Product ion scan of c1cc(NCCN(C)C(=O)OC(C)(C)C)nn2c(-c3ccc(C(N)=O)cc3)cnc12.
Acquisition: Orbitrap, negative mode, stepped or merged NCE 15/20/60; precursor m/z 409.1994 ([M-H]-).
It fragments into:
strong (>30%): 335.1247
medium (5-30%): 41.9981 57.0342 237.0781
